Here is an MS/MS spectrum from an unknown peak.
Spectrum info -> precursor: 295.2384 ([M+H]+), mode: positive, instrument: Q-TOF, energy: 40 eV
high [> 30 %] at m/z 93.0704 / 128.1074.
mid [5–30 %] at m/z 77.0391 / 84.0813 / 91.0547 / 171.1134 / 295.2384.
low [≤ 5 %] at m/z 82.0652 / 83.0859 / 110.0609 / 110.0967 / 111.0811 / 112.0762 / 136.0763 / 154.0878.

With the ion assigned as [M+H]+, the free molecule has mass 295.2384 - 1.0073 = 294.2311.
Only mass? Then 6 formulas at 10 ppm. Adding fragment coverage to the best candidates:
C10H30N8S -1.0 ppm, 18%
C17H30N2O2 +1.3 ppm, 100%
C12H31ClN6 +4.3 ppm, 2%
C10H27FN8O +6.6 ppm, 49%
C15H29F3N2 +9.7 ppm, 10%
A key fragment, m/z 154.0878, matches C8H12NO2+ derived from C17H30N2O2 and has no counterpart in C10H27FN8O.
Formula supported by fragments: C17H30N2O2, +1.3 ppm, RDBE 4.
Taking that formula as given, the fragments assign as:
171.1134 C8H15N2O2+, loss of C9H16
128.1074 C7H14NO+, loss of C10H17NO
93.0704 C7H9+, loss of C10H22N2O2
91.0547 C7H7+, loss of C10H24N2O2
84.0813 C5H10N+, loss of C12H21NO2; tetrahydropyridinium (piperidine type)
Annotation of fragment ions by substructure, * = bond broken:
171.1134 *NC(=O)N1C2CCC1CC(O)C2
128.1074 *N1C2CCC1CC(O)C2
Identified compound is N-[(2R)-1-cyclohexylpropan-2-yl]-3-hydroxy-8-azabicyclo[3.2.1]octane-8-carboxamide; C17H30N2O2; CC(CC1CCCCC1)NC(=O)N1C2CCC1CC(O)C2
Closely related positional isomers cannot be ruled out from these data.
